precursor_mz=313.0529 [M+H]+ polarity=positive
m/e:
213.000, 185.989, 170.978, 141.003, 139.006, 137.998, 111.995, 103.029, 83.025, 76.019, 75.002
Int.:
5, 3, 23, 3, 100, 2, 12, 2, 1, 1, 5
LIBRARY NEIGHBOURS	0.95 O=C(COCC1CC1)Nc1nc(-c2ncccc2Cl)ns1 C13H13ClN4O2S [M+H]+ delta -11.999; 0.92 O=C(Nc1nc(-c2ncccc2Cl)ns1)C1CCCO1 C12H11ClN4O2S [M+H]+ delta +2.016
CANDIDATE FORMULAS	C12H13ClN4O2S (+2.7 ppm), C10H9FN6O3S (+4.9 ppm), C19H14Cl2 (-5.2 ppm), C9H11ClF2N4O4 (+6.2 ppm), C7H11ClF2N8S (-8.9 ppm); 82 CHNOPSFCl formulas within 10 ppm
FORMULA	C12H13ClN4O2S
FRAGMENTS	111.995 C5H3ClN+
RDBE	8
SMILES	s1nc(-c2ncccc2Cl)nc1NC(=O)COC(C)C
INSTRUMENT	Bruker timsTOF Pro 2
COLLISION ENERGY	60 eV
CCS	171.6
